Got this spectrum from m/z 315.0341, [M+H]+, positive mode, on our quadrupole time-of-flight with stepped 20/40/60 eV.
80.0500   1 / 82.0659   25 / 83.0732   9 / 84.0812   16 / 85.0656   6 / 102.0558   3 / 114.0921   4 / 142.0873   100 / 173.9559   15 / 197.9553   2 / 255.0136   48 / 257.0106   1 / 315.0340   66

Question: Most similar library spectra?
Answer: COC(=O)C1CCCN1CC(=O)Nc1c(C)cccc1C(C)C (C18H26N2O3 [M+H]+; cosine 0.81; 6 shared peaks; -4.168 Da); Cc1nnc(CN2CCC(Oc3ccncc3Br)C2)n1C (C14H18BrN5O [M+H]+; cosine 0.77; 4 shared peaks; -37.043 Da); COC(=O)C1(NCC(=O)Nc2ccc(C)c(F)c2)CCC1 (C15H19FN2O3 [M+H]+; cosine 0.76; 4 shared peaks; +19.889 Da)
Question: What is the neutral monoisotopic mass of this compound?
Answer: 314.0266
Question: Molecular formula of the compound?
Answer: C12H15BrN2O3
Question: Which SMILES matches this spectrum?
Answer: COC(=O)CN1CCC(Oc2cncc(Br)c2)C1
